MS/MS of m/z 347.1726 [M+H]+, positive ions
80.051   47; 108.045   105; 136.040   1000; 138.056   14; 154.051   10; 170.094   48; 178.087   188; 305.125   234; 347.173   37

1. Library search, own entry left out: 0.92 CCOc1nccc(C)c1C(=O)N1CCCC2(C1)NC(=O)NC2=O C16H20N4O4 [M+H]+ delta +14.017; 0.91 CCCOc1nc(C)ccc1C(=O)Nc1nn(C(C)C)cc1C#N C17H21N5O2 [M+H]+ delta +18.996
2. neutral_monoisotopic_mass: 346.1641
3. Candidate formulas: C17H22N4O4 (+3.5 ppm), C9H27ClN8O2S (-3.7 ppm), C15H24F2N4OS (+4.1 ppm); 54 CHNOPSFCl formulas within 10 ppm
4. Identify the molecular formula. C17H22N4O4
5. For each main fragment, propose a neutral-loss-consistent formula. 305.125 C14H17N4O4+; 178.087 C10H12NO2+; 170.094 C7H12N3O2+; 136.040 C7H6NO2+; 108.045 C6H6NO+; 80.051 C5H6N+
6. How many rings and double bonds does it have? 9
7. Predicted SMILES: CCCOc1nc(C)ccc1C(=O)N1CCCC2(C1)NC(=O)NC2=O
8. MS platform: Bruker timsTOF Pro 2
9. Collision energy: 20/40/60 eV combined
10. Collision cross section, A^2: 183.4
